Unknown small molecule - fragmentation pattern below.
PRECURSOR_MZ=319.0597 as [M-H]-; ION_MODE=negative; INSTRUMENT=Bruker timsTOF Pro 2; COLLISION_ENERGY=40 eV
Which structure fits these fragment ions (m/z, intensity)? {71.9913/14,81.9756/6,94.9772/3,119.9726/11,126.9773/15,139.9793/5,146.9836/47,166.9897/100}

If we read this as [M-H]-, the neutral should be 319.0597 + 1.0073 = 320.0670 Da.
Taking C10H11F3N6OS from the 89 candidates at 10 ppm (+0.8 ppm error, RDBE 7).
Peak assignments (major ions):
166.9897 C4H2F3N2S-, loss of C6H8N4O
146.9836 C4HF2N2S-, loss of C6H9FN4O
126.9773 C4FN2S-, loss of C6H10F2N4O
81.9756 C3NS-, loss of C7H10F3N5O
Product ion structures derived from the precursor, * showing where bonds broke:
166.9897 *Nc1nc(C(F)(F)F)cs1
81.9756 *c1csc(*)n1
Everything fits 3-[(4,5-dimethyl-4H-1,2,4-triazol-3-yl)methyl]-1-[4-(trifluoromethyl)-1,3-thiazol-2-yl]urea, C10H11F3N6OS, SMILES Cc1nnc(CNC(=O)Nc2nc(C(F)(F)F)cs2)n1C.
